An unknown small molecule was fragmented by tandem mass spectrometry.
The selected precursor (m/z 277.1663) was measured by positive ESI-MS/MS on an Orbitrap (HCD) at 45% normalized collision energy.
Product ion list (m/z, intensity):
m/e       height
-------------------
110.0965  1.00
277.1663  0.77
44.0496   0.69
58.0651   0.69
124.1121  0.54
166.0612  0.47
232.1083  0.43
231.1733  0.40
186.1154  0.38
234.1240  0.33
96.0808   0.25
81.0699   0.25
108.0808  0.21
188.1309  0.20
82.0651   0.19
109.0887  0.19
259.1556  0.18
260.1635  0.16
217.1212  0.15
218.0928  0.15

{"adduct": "[M+H]+", "formula": "C14H20N4O2", "groups": "tertiary amine, aniline nitrogen, nitro, pyridine, piperidine, pyrrolidine", "smiles": "Cc1nc(N2CC3CCN(C)CC3C2)ccc1[N+](=O)[O-]"}
